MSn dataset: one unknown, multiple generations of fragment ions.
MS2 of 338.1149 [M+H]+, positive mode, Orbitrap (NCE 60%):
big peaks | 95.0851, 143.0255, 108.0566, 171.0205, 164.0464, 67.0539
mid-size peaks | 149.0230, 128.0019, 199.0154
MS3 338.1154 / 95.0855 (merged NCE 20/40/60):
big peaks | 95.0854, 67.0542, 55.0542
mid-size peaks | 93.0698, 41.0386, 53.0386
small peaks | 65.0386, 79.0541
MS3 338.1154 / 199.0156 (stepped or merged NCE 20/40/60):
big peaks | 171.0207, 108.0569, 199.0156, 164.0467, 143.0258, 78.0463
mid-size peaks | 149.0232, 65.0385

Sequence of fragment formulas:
C17H21ClNO4+, minus C10H10ClNO4 gives C7H11+
C17H21ClNO4+, minus C8H13NO gives C9H8ClO3+
{"formula": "C17H20ClNO4", "smiles": "COc1ccc(C(NC(=O)CC2=CCCCC2)C(=O)O)cc1Cl"}
